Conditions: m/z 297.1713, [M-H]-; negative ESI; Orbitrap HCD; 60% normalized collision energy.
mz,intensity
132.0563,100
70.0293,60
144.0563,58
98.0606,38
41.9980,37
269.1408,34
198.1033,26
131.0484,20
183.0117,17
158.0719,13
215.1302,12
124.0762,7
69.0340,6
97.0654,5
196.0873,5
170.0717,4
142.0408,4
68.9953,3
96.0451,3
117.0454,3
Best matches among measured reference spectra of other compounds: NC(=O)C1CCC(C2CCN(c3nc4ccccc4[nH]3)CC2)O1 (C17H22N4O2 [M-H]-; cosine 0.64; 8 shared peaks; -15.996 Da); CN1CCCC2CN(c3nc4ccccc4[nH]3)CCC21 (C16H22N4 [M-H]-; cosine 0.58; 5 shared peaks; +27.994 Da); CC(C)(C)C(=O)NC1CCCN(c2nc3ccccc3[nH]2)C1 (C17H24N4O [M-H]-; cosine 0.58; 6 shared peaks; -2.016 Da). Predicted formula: C17H22N4O. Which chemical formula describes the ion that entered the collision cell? C17H21N4O-. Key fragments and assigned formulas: 269.1408 C15H17N4O-; 198.1033 C12H12N3-; 144.0563 C8H6N3-; 132.0563 C7H6N3-; 131.0484 C7H5N3-; 98.0606 C5H8NO-; 70.0293 C3H4NO-; 41.9980 CNO-. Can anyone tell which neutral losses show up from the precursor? C2H4 (ethylene) to 269.1408. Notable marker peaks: 41.9980 = cyanate. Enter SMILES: C1CCC1C(=O)NC1CCN(c2nc3ccccc3[nH]2)CC1.
